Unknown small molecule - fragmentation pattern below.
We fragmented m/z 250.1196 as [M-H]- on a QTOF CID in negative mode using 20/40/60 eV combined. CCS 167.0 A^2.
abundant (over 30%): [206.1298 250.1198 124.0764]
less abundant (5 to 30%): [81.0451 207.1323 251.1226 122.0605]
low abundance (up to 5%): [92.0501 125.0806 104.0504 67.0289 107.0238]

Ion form [M-H]-; neutral M computed as 250.1196 + 1.0073 = 251.1269.
8 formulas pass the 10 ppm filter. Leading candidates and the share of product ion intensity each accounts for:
C12H17N3O3 -0.5 ppm, 91%
C9H18FN3O4 -5.0 ppm, 86%
C10H22NO4P -7.0 ppm, 71%
C12H17N3O3 is favoured by the fragmentation data (-0.5 ppm; RDBE 6).
Observed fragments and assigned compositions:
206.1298 C11H16N3O-, loss of carbon dioxide (CO2)
124.0764 C7H10NO-, loss of C5H6N2O2
122.0605 C7H8NO-, loss of C5H8N2O2
81.0451 C4H5N2-, loss of C8H11NO3
Fragment-to-structure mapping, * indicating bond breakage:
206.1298 *C1C(C)CCCN1C(=O)c1cncn1C
81.0451 *c1cncn1C
Structure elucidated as O=C(O)C1C(C)CCCN1C(=O)c1cncn1C; its formula is C12H17N3O3.
